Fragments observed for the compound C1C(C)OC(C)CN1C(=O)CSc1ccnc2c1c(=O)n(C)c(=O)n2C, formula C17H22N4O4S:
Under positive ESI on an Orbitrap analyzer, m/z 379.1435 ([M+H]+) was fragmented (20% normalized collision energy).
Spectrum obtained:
**Major, 30-100%** 222.0335; 236.0492; 264.0441; 379.1439
**Moderate, 5-30%** 116.1069
